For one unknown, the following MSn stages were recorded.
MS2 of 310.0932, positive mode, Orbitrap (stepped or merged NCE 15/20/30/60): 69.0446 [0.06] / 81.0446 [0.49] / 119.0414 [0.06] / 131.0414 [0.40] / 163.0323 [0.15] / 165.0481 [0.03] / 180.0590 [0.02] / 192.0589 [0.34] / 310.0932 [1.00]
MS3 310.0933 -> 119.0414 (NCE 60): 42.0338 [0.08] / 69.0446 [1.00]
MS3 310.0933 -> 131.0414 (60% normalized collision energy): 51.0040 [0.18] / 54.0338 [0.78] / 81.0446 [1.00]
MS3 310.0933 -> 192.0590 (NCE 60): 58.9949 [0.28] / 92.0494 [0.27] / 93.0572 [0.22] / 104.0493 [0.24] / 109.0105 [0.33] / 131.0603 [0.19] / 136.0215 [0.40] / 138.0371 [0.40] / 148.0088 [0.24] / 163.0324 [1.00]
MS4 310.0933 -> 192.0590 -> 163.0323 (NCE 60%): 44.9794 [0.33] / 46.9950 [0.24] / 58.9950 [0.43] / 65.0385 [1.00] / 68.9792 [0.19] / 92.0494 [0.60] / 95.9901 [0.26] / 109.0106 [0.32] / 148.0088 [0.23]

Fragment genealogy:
C13H14F2N5S+ -(C9H9N3S)-> C4H5F2N2+
C13H14F2N5S+ -(C8H9N3S)-> C5H5F2N2+
C13H14F2N5S+ -(C4H4F2N2)-> C9H10N3S+ -(CH3N)-> C8H7N2S+
ADDUCT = [M+H]+
FORMULA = C13H13F2N5S
SMILES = Cc1sc2ncnc(NCc3nccn3C(F)F)c2c1C
